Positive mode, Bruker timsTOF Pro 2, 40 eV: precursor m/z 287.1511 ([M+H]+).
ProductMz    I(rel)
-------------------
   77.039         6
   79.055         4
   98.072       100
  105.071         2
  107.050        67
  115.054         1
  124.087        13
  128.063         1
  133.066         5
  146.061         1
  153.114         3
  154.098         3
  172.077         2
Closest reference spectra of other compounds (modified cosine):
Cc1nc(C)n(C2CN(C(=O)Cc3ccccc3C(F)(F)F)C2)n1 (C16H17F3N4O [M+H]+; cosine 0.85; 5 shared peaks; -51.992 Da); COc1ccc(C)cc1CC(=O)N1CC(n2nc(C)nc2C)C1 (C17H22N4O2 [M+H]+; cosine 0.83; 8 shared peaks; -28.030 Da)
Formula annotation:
C15H18N4O2
Fragment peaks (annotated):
124.087 C6H10N3+; 107.050 C7H7O+; 98.072 C4H8N3+
Which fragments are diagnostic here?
77.039 = phenyl
Compound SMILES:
Cc1nc(C)n(C2CN(C(=O)Cc3ccccc3O)C2)n1
